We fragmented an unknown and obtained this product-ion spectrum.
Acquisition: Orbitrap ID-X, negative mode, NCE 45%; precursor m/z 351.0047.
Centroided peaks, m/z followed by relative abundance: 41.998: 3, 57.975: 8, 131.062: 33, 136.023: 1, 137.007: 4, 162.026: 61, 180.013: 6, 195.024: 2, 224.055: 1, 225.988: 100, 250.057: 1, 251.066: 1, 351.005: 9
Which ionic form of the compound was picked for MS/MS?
[M-H]-
Mass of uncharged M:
352.0107
Fragment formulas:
225.988 C8H6N2O2S2-, 180.013 C8H6NO2S-, 162.026 C8H6N2S-, 137.007 C7H5OS-, 131.062 C8H7N2-, 57.975 CNS-
If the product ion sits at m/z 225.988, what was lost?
C7H6Cl
Give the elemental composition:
C15H13ClN2O2S2
RDBE:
10
Structure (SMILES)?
c1(CSC2=NS(=O)(=O)c3ccc(C)cc3N2)ccccc1Cl
